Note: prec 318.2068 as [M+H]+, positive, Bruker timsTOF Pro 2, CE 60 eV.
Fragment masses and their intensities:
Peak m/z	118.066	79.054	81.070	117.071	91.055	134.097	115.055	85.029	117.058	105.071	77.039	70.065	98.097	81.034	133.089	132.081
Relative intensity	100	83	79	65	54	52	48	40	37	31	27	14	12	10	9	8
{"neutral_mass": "317.1991", "precursor_ion": "C19H28NO3+", "formula": "C19H27NO3", "groups": "amide, benzene ring, morpholine", "smiles": "Cc1ccccc1C1CN(C(=O)CCC2CCCO2)C(C)CO1"}
